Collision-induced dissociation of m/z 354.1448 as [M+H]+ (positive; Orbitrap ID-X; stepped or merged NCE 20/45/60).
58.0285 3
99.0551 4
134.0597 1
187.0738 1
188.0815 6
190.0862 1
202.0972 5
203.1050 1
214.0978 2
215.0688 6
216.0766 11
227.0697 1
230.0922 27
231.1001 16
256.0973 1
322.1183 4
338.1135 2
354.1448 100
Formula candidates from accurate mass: C19H19N3O4 (-0.1 ppm), C11H23N5O6S (+1.8 ppm), C14H20ClN7O2 (+2.3 ppm), C13H20N7O3P (+2.8 ppm), C14H28ClN3OS2 (+3.7 ppm); 35 CHNOPSFCl formulas within 5 ppm. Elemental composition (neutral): C19H19N3O4. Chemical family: Diazines / Pyrimidines and pyrimidine derivatives. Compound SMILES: COc1cccc(Oc2c(C)nc(N)nc2-c2ccc(OC)cc2O)c1.
